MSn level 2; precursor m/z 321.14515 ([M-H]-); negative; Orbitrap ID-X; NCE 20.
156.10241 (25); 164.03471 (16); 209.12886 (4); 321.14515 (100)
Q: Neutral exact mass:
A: 322.1529
Q: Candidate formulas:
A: C19H27ClS (+0.7 ppm), C16H22N2O5 (-1.4 ppm), C12H18F4N6 (-1.5 ppm); 18 CHNOPSFCl formulas within 5 ppm
Q: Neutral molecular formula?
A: C16H22N2O5
Q: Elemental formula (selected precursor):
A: C16H21N2O5-
Q: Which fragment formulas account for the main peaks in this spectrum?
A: 209.12886 C11H17N2O2-; 164.03471 C8H6NO3-; 156.10241 C8H14NO2-
Q: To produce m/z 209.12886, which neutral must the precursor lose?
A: C5H4O3
Q: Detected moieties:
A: carboxylic acid; amide; piperidine; furan
Q: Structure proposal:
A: CC(NC(=O)c1ccco1)C(=O)N1CCCC(CCC(=O)O)C1
